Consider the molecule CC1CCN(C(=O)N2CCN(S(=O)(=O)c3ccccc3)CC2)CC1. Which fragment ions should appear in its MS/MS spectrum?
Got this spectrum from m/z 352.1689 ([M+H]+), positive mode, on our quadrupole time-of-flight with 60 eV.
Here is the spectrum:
strong (>30%): 77.0386 [C6H5+] 83.0856 [C6H11+] 84.0810 [C5H10N+] 126.0920 [C7H12NO+]
medium (5-30%): 97.0651 [C6H9O+] 98.0967 [C6H12N+] 100.1120 [C6H14N+] 143.1183 [C7H15N2O+]
Collision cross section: 179.1
